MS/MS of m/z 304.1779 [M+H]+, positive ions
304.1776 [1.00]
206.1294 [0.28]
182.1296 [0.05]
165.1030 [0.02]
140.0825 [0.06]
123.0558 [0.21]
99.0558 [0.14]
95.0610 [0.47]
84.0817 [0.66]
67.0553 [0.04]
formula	C15H21N5O2
smiles	Cn1cc(OC2CCCC2NC(=O)Cc2ccnn2C)cn1
instrument	Bruker timsTOF Pro 2
collision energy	stepped 20/40/60 eV
